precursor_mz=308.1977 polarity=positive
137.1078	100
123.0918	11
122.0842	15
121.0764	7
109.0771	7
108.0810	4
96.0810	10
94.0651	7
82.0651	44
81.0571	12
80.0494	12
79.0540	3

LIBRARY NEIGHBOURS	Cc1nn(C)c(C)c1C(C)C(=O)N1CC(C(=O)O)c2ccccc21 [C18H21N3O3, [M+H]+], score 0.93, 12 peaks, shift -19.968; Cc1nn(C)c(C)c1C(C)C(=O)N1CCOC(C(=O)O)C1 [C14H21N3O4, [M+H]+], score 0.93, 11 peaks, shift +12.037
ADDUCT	[M+H]+
FORMULA	C16H25N3O3
FRAGMENTS	137.1078 C8H13N2+; 122.0842 C7H10N2+; 82.0651 C5H8N+; 81.0571 C5H7N+; 80.0494 C5H6N+
GROUPS	carboxylic acid, amide, pyrazole
SMILES	Cc1nn(C)c(C)c1C(C)C(=O)N(CC(C)C(=O)O)C1CC1
NAME	3-[N-cyclopropyl-2-(1,3,5-trimethyl-1H-pyrazol-4-yl)propanamido]-2-methylpropanoic acid
INSTRUMENT	Bruker timsTOF Pro 2
COLLISION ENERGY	60 eV
CCS	169.6
